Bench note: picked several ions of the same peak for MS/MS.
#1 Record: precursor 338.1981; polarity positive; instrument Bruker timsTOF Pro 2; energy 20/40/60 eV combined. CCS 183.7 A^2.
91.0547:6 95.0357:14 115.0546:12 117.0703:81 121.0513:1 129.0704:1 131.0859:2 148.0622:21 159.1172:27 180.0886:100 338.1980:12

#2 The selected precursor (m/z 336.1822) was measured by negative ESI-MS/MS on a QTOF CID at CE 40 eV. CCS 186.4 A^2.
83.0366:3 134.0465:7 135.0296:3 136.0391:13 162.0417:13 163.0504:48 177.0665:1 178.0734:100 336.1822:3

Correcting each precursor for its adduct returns 337.1908 from 338.1981 as [M+H]+, 337.1895 from 336.1822 as [M-H]-.
Determine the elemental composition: C19H23N5O
Write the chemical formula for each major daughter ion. from the [M+H]+ precursor, 180.0886 C7H10N5O+, 159.1172 C12H15+, 148.0622 C6H6N5+, 117.0703 C9H9+, 115.0546 C9H7+
Q: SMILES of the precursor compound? COCc1cc(NC2c3ccccc3CCCC2C)n2ncnc2n1
